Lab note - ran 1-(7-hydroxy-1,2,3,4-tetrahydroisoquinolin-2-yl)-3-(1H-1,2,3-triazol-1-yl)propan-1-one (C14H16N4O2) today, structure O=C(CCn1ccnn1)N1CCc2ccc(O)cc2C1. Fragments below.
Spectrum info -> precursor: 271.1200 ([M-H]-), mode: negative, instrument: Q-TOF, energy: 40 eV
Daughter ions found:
119.051|42
130.043|2
131.036|4
131.040|2
131.046|2
131.048|3
144.046|20
146.061|100
202.088|22
